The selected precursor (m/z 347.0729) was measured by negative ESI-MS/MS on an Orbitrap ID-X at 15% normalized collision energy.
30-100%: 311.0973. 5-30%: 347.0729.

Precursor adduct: [M+Cl]-. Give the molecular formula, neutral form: C16H16N4OS. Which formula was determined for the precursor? C16H16ClN4OS-. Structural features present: alcohol, thioether, benzene ring, pyridine, pyrimidine. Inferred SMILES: C(O)(CNc1ncnc2ncccc12)c1ccc(SC)cc1.
